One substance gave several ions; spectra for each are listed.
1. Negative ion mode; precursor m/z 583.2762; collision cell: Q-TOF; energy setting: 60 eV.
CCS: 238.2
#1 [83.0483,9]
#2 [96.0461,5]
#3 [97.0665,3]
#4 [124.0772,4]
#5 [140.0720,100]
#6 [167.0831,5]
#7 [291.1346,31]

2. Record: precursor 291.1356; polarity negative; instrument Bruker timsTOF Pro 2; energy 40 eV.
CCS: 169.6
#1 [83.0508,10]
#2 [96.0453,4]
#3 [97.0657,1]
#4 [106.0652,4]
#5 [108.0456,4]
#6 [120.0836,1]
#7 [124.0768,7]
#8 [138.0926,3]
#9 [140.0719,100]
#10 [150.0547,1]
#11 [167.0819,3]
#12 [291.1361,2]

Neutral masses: 292.1417 from 583.2762 as [2M-H]-, 292.1429 from 291.1356 as [M-H]-.
{"formula": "C15H20N2O4", "fragments": "from the [M-H]- precursor, 140.0719 C7H10NO2-; 124.0768 C7H10NO-; 108.0456 C6H6NO-; 106.0652 C7H8N-; 83.0508 C5H7O-", "smiles": "Cc1noc(C)c1CCC(=O)NC1CC(C(=O)O)C2CC12"}
